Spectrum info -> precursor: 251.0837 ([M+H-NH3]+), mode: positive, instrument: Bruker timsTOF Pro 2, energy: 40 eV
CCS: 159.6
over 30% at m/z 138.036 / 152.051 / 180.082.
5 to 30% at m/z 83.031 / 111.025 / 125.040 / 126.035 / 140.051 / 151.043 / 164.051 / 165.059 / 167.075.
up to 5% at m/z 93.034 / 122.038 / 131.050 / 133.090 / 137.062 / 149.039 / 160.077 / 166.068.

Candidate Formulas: C12H14FN3O3 (+3.9 ppm), C12H17N3O2S (-4.4 ppm), C8H13N9S (+5.7 ppm), C9H18FN3O3S (-8.7 ppm), C7H12F3N7O (-9.6 ppm); 19 CHNOPSFCl formulas within 10 ppm
Formula: C12H14FN3O3
Precursor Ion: C12H12FN2O3+
Fragments: 180.082 C10H11FNO+, 152.051 C8H7FNO+, 138.036 C7H5FNO+, 111.025 C6H4FO+, 83.031 C5H4F+
Smiles: CC1CN(CC(=O)NC(N)=O)c2cccc(F)c2O1
